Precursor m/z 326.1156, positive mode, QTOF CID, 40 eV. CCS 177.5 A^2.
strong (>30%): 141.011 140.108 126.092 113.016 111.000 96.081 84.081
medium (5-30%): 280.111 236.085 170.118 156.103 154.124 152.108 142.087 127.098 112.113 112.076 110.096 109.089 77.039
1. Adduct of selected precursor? [M+H]+
2. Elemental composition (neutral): C16H20ClNO4
3. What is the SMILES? O=C(O)CCC1CCCN(C(=O)COc2ccc(Cl)cc2)C1
